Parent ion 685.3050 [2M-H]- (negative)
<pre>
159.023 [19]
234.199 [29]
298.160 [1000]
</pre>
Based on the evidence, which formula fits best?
C15H25N3O4S
Rings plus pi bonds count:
5
Which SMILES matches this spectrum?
C(CC)CN1CCC(NS(=O)(=O)c2cc(C(=O)O)n(C)c2)CC1
Instrument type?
Bruker timsTOF Pro 2
Which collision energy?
60 eV
CCS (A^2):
261.3
